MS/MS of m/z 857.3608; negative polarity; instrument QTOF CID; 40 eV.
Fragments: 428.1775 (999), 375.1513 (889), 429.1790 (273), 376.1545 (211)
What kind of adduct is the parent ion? [2M-H]-
Exact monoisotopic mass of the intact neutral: 429.1835
Best-fit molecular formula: C21H27N5O3S
Rings/DBs: 11
